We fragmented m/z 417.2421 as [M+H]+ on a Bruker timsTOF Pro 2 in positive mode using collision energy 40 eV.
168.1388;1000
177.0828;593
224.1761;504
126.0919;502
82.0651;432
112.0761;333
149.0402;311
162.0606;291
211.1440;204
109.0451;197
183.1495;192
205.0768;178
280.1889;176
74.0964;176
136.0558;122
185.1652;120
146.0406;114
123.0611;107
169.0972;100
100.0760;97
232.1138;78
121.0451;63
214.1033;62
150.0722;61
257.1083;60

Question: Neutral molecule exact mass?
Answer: 416.2336
Question: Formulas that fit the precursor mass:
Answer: C21H38ClN2O2P (-2.7 ppm), C21H29FN6O2 (+2.9 ppm), C18H30F6N4 (-6.3 ppm), C29H30F2 (+7.8 ppm); 82 CHNOPSFCl formulas within 10 ppm
Question: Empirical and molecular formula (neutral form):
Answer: C21H29FN6O2
Question: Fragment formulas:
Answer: 168.1388 C10H18NO+; 149.0402 C9H6FO+; 126.0919 C7H12NO+; 112.0761 C6H10NO+; 82.0651 C5H8N+
Question: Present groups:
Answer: amide, benzene ring, piperidine, aryl fluoride
Question: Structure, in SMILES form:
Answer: Cc1nnnn1C(Cc1ccc(F)cc1)C(=O)N1CCC(C(=O)N(C)C(C)C)CC1
